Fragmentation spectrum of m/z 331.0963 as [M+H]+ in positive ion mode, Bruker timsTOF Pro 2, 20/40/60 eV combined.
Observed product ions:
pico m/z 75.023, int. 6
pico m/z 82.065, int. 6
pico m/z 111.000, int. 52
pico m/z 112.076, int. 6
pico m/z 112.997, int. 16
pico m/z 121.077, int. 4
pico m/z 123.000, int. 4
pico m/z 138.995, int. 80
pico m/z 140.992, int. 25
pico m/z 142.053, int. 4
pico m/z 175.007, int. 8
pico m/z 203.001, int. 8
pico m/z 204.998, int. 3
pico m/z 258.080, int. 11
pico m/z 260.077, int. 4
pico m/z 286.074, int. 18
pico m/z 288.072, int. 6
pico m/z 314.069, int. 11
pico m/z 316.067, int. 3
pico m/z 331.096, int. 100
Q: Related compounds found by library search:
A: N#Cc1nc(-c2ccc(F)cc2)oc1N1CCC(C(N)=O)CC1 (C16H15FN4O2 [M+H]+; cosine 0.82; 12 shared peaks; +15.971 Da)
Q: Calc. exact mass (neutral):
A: 330.0884
Q: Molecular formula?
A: C16H15ClN4O2
Q: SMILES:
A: O=C(N)C1CCN(c2oc(-c3ccc(Cl)cc3)nc2C#N)CC1
Q: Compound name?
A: 1-[2-(4-chlorophenyl)-4-cyano-1,3-oxazol-5-yl]piperidine-4-carboxamide
